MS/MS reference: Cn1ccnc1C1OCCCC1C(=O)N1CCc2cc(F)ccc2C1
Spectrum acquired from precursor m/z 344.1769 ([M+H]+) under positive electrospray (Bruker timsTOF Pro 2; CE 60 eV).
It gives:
m/z: 95.0609; 109.0417; 111.0460; 115.0550; 120.0686; 121.0767; 133.0454; 134.0429; 135.0596; 147.0924; 160.0565; 193.0982
rel. int.: 254; 387; 567; 261; 298; 427; 269; 188; 383; 467; 999; 283
ann: C5H7N2+; -; C6H7O2+; -; C7H8N2+; -; C9H6F+; -; C9H8F+; -; C10H7FN+; C10H13N2O2+
